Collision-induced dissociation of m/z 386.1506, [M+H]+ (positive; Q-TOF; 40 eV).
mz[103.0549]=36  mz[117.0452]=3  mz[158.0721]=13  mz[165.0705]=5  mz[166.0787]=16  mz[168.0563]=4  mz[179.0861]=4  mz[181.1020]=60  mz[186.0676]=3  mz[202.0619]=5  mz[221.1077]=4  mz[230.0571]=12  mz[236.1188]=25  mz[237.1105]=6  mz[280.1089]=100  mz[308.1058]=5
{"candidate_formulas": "C23H19N3O3 (+1.8 ppm), C14H24N7O2PS (-4.3 ppm), C17H20N7O2P (+4.5 ppm), C12H25Cl2N7O3 (+9.7 ppm); 107 CHNOPSFCl formulas within 10 ppm", "formula": "C23H19N3O3", "fragments": "280.1089 C16H14N3O2+, 230.0571 C11H8N3O3+, 181.1020 C14H13+, 166.0787 C13H10+, 103.0549 C8H7+", "smiles": "CC(C(=O)Nc1cccc(-c2noc(=O)[nH]2)c1)(c1ccccc1)c1ccccc1"}
